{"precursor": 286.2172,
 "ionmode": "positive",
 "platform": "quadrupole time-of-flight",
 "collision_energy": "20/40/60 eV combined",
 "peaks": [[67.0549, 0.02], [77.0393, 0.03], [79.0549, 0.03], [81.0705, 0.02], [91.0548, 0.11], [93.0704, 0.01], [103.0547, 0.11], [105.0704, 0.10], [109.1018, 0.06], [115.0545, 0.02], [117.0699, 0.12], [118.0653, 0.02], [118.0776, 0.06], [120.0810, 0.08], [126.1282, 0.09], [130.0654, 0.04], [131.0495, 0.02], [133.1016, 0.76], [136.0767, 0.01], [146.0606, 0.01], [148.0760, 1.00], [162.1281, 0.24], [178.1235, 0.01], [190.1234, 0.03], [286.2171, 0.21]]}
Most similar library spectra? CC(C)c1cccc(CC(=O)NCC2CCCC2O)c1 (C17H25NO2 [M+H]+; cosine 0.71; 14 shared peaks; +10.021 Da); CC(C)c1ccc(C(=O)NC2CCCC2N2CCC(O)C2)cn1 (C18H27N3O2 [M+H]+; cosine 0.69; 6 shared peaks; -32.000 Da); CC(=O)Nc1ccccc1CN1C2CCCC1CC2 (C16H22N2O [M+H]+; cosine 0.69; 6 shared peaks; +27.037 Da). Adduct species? [M+H-H2O]+. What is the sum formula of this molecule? C19H29NO2. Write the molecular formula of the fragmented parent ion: C19H28NO+. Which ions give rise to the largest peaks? 162.1281 C11H16N+, 148.0760 C9H10NO+, 133.1016 C10H13+. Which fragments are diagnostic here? 91.0548 = benzyl/tropylium. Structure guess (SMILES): CC(C)c1cccc(CC(=O)NCC2(O)CCCC2(C)C)c1. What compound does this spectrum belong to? N-[(1-hydroxy-2,2-dimethylcyclopentyl)methyl]-2-[3-(propan-2-yl)phenyl]acetamide.
